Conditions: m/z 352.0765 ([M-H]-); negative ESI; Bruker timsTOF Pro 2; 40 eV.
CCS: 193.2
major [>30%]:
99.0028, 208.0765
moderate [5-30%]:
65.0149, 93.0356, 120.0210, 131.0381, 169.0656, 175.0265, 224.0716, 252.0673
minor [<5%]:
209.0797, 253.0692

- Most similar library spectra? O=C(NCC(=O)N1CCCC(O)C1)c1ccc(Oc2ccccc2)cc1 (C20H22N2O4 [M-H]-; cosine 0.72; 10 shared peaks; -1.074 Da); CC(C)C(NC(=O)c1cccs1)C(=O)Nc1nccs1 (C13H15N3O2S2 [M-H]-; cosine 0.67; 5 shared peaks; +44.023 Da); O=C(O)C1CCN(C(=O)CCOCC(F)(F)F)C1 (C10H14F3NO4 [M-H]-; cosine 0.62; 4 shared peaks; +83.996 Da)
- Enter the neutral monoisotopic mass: 353.0834
- What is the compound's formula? C18H15N3O3S
- Looking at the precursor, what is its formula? C18H14N3O3S-
- Annotate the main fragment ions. 252.0673 C15H10NO3-; 224.0716 C14H10NO2-; 208.0765 C14H10NO-; 175.0265 C9H5NO3-; 169.0656 C12H9O-; 131.0381 C8H5NO-; 99.0028 C3H3N2S-; 93.0356 C6H5O-
- The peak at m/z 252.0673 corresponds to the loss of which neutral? C3H4N2S
- Substructures: amide, benzene ring, thiazole
- Name: 2-[(4-phenoxyphenyl)formamido]-N-(1,3-thiazol-2-yl)acetamide
- What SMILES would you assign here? O=C(CNC(=O)c1ccc(Oc2ccccc2)cc1)Nc1nccs1
